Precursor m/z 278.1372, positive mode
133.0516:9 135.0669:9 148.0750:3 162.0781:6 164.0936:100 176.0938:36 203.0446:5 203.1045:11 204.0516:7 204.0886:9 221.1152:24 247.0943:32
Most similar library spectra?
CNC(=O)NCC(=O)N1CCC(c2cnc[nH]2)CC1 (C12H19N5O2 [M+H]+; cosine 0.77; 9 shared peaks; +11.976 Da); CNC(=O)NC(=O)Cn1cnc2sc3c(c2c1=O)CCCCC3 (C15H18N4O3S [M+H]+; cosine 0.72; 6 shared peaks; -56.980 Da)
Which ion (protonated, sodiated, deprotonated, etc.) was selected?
[M+H]+
Neutral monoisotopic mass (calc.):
277.1287
What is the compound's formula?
C11H15N7O2
Exercise: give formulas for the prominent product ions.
247.0943 C10H11N6O2+, 221.1152 C9H13N6O+, 203.1045 C9H11N6+, 176.0938 C8H10N5+, 164.0936 C7H10N5+
Best-matching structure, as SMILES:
CNC(=O)NC(=O)Cn1cnc2c(N(C)C)ncnc21
MS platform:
Bruker timsTOF Pro 2
Energy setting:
40 eV
